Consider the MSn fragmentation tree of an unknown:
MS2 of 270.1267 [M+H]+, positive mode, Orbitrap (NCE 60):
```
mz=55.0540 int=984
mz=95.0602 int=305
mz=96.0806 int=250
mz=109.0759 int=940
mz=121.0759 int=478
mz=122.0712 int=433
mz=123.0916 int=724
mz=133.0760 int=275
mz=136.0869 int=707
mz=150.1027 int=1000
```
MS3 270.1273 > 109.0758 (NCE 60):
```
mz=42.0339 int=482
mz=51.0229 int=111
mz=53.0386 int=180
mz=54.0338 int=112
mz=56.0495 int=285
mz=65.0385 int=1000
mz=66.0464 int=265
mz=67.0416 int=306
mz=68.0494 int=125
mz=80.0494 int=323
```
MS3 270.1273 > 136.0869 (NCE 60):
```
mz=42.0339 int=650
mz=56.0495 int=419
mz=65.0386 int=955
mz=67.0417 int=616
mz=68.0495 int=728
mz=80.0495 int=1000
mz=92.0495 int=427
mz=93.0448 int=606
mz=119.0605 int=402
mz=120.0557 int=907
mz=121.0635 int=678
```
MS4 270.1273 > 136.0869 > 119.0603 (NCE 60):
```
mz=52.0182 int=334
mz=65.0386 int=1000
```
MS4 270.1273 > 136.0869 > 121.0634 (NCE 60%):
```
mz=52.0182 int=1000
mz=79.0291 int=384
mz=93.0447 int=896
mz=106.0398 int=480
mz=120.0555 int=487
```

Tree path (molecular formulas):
C12H20N3O2S+ -(C6H11NO2S)-> C6H9N2+
C12H20N3O2S+ -(C5H10O2S)-> C7H10N3+ -(H3N)-> C7H7N2+
C12H20N3O2S+ -(C5H10O2S)-> C7H10N3+ -(CH3)-> C6H7N3+
Formula: C12H19N3O2S
Smiles: C=CCCS(=O)(=O)N1CCCc2c(cnn2C)C1
